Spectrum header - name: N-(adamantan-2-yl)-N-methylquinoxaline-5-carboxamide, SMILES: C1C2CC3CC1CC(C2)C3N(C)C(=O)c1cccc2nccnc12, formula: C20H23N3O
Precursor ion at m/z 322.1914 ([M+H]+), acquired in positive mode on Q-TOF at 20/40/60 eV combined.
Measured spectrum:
77.039 6
79.055 8
91.055 5
93.070 17
102.034 7
107.086 10
129.045 33
135.117 80
157.040 79
170.072 8
188.082 100
322.192 14
